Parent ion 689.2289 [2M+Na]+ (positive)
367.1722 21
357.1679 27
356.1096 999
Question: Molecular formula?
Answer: C15H18F3NO4
Question: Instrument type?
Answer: Bruker timsTOF Pro 2
Question: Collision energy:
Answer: 20 eV
Question: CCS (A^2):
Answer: 238.6
